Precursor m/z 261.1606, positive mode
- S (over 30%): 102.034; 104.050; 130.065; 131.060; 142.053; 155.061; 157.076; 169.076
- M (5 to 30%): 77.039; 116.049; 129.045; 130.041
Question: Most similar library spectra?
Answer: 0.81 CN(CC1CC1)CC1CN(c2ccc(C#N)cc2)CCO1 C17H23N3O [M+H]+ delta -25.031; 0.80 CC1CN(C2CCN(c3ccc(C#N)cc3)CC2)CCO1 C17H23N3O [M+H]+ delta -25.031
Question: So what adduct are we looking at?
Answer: [M+H]+
Question: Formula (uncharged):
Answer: C15H20N2O2
Question: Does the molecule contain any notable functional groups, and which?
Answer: methoxy, aniline nitrogen, nitrile, benzene ring, morpholine
Question: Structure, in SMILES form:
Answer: COCC1CN(c2ccc(C#N)cc2)CC(C)(C)O1
Question: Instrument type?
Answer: Bruker timsTOF Pro 2
Question: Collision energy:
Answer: 60 eV
